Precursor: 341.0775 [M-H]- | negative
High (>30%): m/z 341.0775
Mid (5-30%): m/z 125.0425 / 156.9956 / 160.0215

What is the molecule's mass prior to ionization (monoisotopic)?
342.0861
Empirical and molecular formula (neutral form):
C18H18N2OS2
Calculated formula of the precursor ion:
C18H17N2OS2-
Main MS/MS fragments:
160.0215 C9H6NS-, 125.0425 C7H9S-
What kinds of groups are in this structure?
amide; pyridine; thiophene
Translate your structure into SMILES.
Cc1ccsc1CCC(=O)NCc1ccnc(-c2ccsc2)c1
MS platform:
Orbitrap ID-X, MSn scans merged into one pseudo-MS2
Energy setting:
NCE 20/40/45/60 merged
